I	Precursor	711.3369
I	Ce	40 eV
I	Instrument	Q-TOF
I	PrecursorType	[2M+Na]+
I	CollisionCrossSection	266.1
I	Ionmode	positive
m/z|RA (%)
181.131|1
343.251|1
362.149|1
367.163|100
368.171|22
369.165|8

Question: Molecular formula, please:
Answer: C19H24N2O4
Question: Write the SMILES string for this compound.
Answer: CN1C(=O)CCc2cc(C(=O)NC3CCOC34CCOCC4)ccc21
